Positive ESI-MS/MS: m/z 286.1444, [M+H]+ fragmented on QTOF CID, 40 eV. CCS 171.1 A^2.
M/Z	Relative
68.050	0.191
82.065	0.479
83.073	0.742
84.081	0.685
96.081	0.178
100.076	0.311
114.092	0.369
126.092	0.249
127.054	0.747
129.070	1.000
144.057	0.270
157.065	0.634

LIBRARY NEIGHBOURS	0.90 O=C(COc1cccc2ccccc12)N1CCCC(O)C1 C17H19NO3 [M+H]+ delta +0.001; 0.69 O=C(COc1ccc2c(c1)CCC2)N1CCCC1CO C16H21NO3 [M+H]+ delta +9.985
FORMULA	C17H19NO3
PRECURSOR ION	C17H20NO3+
DIAGNOSTIC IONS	84.081 = tetrahydropyridinium (piperidine type)
SMILES	O=C(COc1ccc2ccccc2c1)N1CCCC(O)C1
